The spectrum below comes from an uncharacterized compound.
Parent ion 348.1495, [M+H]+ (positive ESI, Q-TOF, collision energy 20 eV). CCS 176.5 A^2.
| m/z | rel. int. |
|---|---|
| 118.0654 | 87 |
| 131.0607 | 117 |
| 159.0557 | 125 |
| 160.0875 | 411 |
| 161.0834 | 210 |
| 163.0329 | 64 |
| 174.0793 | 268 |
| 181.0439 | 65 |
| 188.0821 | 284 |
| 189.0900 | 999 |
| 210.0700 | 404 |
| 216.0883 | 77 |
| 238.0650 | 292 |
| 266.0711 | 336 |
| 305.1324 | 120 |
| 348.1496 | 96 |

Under [M+H]+, neutral M equals 348.1495 - 1.0073 = 347.1422 Da.
Mass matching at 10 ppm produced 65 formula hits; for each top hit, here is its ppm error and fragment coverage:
C13H22FN5O3S -1.5 ppm, 77%
C16H21N5O2S +1.8 ppm, 93%
C14H26N3O3PS -3.0 ppm, 73%
The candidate C16H21N5O2S wins on explained fragment intensity; error +1.8 ppm, RDBE 9.
Subformula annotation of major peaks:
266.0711 C10H12N5O2S+, loss of C6H10
216.0883 C10H10N5O+, loss of C6H12OS
118.0654 C8H8N+, loss of C8H14N4O2S
Assign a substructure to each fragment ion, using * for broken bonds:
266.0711 *S(=O)Cc1cccc(NC(=O)Cn2cnnn2)c1
216.0883 *Cc1cccc(NC(=O)Cn2cnnn2)c1
Answer: N-{3-[(cyclohexanesulfinyl)methyl]phenyl}-2-(1H-1,2,3,4-tetrazol-1-yl)acetamide; C16H21N5O2S; O=C(Cn1cnnn1)Nc1cccc(CS(=O)C2CCCCC2)c1
